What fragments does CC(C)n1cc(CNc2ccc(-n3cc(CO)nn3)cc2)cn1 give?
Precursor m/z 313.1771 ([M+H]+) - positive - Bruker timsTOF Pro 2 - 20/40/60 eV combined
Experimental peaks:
81.045,100.0
111.092,3.4
123.092,90.2
157.077,20.8
240.149,3.6
313.178,27.5
